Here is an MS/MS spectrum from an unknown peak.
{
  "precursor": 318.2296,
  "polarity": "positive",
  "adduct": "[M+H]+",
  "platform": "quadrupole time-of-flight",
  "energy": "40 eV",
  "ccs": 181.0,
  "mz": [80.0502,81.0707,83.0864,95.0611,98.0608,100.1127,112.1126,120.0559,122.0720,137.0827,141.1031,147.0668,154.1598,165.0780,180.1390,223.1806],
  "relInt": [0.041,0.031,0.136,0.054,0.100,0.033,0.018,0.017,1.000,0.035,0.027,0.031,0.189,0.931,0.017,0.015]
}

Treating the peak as [M+H]+ leaves a neutral of 318.2296 - 1.0073 = 317.2223 Da.
Note: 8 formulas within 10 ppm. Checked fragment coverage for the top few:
C17H27N5O +2.4 ppm, 100%
C15H32N3O2P -2.8 ppm, 61%
C16H32ClN3O -3.4 ppm, 55%
C16H31NO5 +6.6 ppm, 56%
Fragment-based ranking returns C17H27N5O; error = +2.4 ppm, RDBE = 7.
Diagnostic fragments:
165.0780 C7H9N4O+, loss of C10H19N
154.1598 C10H20N+, loss of C7H8N4O
137.0827 C6H9N4+, loss of C11H19NO
122.0720 C6H8N3+, loss of C11H20N2O
100.1127 C6H14N+, loss of C11H14N4O
98.0608 C5H8NO+, loss of C12H20N4
95.0611 C5H7N2+, loss of C12H21N3O
83.0864 C6H11+, loss of C11H17N5O
80.0502 C5H6N+, loss of C12H22N4O
Annotation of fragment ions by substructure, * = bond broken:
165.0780 *C(=O)NCCNc1ncccn1
154.1598 *N(CC1CC1)C1CCCCC1
137.0827 *NCCNc1ncccn1
122.0720 *CCNc1ncccn1
Annotated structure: 1-cyclohexyl-1-(cyclopropylmethyl)-3-{2-[(pyrimidin-2-yl)amino]ethyl}urea (C17H27N5O), n1cccnc1NCCNC(=O)N(CC1CC1)C1CCCCC1
